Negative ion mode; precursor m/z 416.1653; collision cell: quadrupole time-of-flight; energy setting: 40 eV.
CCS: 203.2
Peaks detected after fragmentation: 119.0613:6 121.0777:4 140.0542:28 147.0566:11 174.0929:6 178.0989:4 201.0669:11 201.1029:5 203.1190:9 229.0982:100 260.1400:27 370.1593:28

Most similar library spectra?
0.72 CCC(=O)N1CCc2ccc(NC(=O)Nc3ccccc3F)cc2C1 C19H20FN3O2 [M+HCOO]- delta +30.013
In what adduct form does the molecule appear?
[M+HCOO]-
What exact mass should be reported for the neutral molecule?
371.1667
Candidate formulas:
C20H25N3O2S (+0.9 ppm), C17H24ClF2N5 (-4.7 ppm), C11H24F2N7O3P (+6.6 ppm); 70 CHNOPSFCl formulas within 10 ppm
Anyone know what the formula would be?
C20H25N3O2S
Write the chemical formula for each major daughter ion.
370.1593 C20H24N3O2S-, 260.1400 C14H18N3O2-, 229.0982 C13H13N2O2-, 147.0566 C8H7N2O-, 140.0542 C7H10NS-
Structure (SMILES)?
Cc1ccsc1CN(C)C(=O)NCc1cccc(NC(=O)C2CCC2)c1
